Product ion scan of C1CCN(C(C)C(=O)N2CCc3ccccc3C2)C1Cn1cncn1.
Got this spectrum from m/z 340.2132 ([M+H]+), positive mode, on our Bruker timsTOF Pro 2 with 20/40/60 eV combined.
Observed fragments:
# high [30-100%]
110.0973 [C7H12N+] / 179.1300 [C9H15N4+] / 271.1809 [C17H23N2O+] / 340.2139 [C19H26N5O+]
# mid [5-30%]
82.0657 [C5H8N+] / 112.1132 [C7H14N+] / 126.0925 [C7H12NO+] / 132.0816 [C9H10N+]
# low [0-5%]
138.0925 [C8H12NO+] / 146.0974 [C10H12N+] / 160.1123 [C11H14N+] / 108.0817 [C7H10N+]
Collision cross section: 181.8
